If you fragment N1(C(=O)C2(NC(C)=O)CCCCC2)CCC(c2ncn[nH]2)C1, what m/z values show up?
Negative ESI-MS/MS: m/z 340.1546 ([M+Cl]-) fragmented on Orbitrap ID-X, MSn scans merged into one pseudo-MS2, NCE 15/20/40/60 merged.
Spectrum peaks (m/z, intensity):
94.041	35
135.068	2
137.083	100
304.178	44
340.154	4
